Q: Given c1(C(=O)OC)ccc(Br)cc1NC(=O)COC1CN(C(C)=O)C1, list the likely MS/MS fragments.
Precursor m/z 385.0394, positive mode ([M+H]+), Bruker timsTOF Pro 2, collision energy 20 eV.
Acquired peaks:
mz,intensity,formula
98.0607,52,C5H8NO+
116.0715,26,C5H10NO2+
209.9550,34,C8H5BrNO+
237.9862,36,C10H9BrNO+
267.9978,30,C11H11BrNO2+
269.9765,72,C10H9BrNO3+
281.9771,71,C11H9BrNO3+
293.9768,127,C12H9BrNO3+
311.0040,130,C12H12BrN2O3+
343.0306,33,C13H16BrN2O4+
344.0135,20,
353.0142,999,C14H14BrN2O4+
385.0416,169,C15H18BrN2O5+
Ion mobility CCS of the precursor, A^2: 188.2
